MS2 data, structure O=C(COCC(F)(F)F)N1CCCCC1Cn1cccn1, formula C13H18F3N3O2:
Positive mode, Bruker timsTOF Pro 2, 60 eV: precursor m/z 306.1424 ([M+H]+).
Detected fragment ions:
mass Abundance Ion
81.0710 0.05 C6H9+
82.0664 0.09 C5H8N+
83.0116 0.14 C4H3O2+
96.0817 0.05 C6H10N+
98.0976 1.00 C6H12N+
113.0218 0.67 C3H4F3O+
238.1053 0.07 C10H15F3NO2+
Ion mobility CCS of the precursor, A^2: 161.3
